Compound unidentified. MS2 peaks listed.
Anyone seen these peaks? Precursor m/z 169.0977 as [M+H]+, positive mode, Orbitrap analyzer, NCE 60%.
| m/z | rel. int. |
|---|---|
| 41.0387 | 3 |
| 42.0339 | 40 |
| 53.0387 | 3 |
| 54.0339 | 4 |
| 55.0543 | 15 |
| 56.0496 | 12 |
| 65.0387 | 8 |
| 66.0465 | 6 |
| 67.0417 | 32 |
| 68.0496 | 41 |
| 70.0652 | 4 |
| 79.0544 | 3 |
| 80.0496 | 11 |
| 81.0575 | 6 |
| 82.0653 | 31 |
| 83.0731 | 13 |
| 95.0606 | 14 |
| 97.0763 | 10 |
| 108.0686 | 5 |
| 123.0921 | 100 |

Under [M+H]+, neutral M equals 169.0977 - 1.0073 = 168.0904 Da.
With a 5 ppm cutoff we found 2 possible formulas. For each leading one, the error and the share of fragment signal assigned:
C8H12N2O2 +3.2 ppm, 100%
C5H13FN2O3 -3.6 ppm, 0%
Highest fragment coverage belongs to C8H12N2O2, which deviates by +3.2 ppm and has RDBE 4.
Consistent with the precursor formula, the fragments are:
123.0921 C7H11N2+, loss of formic acid (or H2O + CO) (CH2O2)
108.0686 C6H8N2+, loss of C2H5O2
97.0763 C5H9N2+, loss of C3H4O2
95.0606 C5H7N2+, loss of C3H6O2 (methyl acetate or propionic acid)
80.0496 C5H6N+, loss of C3H7NO2
41.0387 C3H5+, loss of C5H8N2O2
Output: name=2-(3,5-dimethyl-1H-pyrazol-4-yl)propanoic acid; formula=C8H12N2O2; smiles=Cc1n[nH]c(C)c1C(C)C(=O)O
